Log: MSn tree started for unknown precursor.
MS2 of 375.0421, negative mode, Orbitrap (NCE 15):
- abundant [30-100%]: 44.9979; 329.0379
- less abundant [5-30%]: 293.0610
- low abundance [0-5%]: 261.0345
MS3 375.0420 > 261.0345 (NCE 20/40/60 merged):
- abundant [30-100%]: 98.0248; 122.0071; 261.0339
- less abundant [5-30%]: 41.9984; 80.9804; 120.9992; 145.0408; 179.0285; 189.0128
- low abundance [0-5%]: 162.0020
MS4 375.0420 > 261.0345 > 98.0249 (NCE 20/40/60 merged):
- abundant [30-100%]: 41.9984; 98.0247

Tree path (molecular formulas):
C14H16ClN2O6S- -(C2H7ClO3)-> C12H9N2O3S- -(C8H5NOS)-> C4H4NO2-
How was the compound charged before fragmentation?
[M+HCOO]-
What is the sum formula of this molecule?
C13H15ClN2O4S
Translate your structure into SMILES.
COC(CNC(=O)CN1C(=O)CCC1=O)c1ccc(Cl)s1
